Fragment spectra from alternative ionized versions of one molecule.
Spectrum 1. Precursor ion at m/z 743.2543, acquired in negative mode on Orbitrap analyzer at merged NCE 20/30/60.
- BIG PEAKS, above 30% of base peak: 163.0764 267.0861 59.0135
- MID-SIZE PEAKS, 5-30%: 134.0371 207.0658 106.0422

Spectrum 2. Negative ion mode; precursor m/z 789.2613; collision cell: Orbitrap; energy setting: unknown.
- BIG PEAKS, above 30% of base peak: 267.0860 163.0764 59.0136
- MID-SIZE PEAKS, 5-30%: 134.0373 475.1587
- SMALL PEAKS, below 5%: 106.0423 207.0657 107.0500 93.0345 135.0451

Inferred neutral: 744.2616 from 743.2543 as [M-H]-; 744.2631 from 789.2613 as [M+HCOO]-
MolecularFormula: C37H44O16. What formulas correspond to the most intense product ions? from the [M+HCOO]- precursor, 475.1587 C24H27O10-, 267.0860 C13H15O6-, 163.0764 C10H11O2-, 134.0373 C8H6O2-, 59.0136 C2H3O2-. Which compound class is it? Organooxygen compounds / Carbohydrates and carbohydrate conjugates. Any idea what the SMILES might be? CC(=O)OC(C)C(O)(Cc1ccc(O)cc1)C(=O)OC(C)C(O)(Cc1ccc(O)cc1)C(=O)OCc1ccc(OC2OC(CO)C(O)C(O)C2O)cc1.
